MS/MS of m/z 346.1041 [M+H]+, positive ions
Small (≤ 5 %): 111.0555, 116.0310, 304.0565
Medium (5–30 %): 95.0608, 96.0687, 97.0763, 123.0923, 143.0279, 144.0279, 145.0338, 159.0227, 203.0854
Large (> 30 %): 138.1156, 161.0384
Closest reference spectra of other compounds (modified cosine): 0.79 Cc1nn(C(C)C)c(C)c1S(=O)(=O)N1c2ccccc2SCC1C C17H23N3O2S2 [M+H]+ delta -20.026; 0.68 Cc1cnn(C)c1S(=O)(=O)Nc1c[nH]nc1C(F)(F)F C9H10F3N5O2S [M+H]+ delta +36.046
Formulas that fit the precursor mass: C14H17F2N3O3S (+2.8 ppm), C15H16N5O3P (-6.5 ppm), C15H18F2NO4P (+7.7 ppm), C13H25ClFNO2S2 (-9.0 ppm); 81 CHNOPSFCl formulas within 10 ppm
So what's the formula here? C14H17F2N3O3S
Chemical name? N-(2,4-difluoro-6-hydroxyphenyl)-3,5-dimethyl-1-(propan-2-yl)-1H-pyrazole-4-sulfonamide
2D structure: S(=O)(=O)(Nc1c(O)cc(F)cc1F)c1c(C)nn(C(C)C)c1C
Instrument: Bruker timsTOF Pro 2
Which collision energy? 40 eV
Collision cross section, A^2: 172.0
